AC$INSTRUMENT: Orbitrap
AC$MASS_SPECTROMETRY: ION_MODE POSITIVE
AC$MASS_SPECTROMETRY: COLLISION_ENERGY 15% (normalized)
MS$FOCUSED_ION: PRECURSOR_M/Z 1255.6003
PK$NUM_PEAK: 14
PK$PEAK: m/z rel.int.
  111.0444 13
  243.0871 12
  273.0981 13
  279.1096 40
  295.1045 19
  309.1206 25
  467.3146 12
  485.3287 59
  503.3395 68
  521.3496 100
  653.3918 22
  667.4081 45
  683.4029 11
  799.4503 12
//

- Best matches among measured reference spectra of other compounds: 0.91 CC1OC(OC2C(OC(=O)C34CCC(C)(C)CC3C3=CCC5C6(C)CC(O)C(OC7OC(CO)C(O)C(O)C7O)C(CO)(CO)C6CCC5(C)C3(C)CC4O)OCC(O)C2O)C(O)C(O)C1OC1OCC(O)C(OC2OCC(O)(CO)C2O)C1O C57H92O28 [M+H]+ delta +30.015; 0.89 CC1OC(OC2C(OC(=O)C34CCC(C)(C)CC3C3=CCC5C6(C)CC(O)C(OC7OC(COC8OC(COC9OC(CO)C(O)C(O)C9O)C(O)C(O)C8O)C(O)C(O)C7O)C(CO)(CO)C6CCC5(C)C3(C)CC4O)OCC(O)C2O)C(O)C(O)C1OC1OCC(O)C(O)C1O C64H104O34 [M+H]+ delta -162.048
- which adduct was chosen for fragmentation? [M+H]+
- Best-fit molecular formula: C58H94O29
- Which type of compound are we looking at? Lipids and lipid-like molecules / Prenol lipids
- Inferred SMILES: CC1OC(OC2C(OC(=O)C34CCC(C)(C)CC3C3=CCC5C6(C)CC(O)C(OC7OC(COC8OC(CO)C(O)C(O)C8O)C(O)C(O)C7O)C(CO)(CO)C6CCC5(C)C3(C)CC4O)OCC(O)C2O)C(O)C(O)C1OC1OCC(O)C(O)C1O
- Best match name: Deapi-platycodin D3
